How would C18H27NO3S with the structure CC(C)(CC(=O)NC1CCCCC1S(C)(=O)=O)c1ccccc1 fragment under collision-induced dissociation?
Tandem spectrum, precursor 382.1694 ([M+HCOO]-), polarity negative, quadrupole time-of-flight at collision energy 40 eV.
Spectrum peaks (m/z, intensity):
[63.9616,9.5]
[78.9852,100.0]
[176.1075,6.3]
[336.1639,2.8]
